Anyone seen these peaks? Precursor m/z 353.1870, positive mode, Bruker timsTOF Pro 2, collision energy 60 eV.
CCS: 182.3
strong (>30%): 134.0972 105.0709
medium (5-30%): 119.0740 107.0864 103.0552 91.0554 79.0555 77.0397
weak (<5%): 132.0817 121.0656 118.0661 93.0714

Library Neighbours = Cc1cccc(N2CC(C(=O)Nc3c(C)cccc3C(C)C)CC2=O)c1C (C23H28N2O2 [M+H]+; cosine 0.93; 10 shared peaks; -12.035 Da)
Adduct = [M+H]+
Formula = C21H24N2O3
Precursor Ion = C21H25N2O3+
Fragments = 134.0972 C9H12N+, 119.0740 C8H9N+, 107.0864 C8H11+, 105.0709 C8H9+, 103.0552 C8H7+, 91.0554 C7H7+, 79.0555 C6H7+, 77.0397 C6H5+
Smiles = Cc1cccc(N2CC(C(=O)NCCc3cccc(O)c3)CC2=O)c1C
